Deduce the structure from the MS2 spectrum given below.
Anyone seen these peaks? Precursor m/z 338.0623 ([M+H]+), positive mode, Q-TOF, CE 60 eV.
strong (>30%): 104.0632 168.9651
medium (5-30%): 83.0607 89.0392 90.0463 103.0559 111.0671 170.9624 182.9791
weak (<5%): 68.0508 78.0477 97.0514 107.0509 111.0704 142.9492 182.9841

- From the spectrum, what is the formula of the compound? C13H16BrN5O
- functional_groups: amide, benzene ring, aryl bromide
- Translate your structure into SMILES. C(Cc1ccc(Br)cc1)C(=O)NC(C)(C)c1nnn[nH]1
